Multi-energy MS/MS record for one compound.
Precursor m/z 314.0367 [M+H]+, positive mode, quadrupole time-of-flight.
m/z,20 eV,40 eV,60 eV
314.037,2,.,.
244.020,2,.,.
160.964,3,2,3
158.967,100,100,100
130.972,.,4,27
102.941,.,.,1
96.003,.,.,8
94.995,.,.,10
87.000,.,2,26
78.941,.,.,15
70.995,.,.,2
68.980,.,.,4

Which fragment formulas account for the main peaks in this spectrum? 158.967 C6H4ClOS+; 130.972 C5H4ClS+
Write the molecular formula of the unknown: C12H12ClN3O3S
Compound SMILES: Cc1csc(C(=O)N2CCOCC2c2ncon2)c1Cl
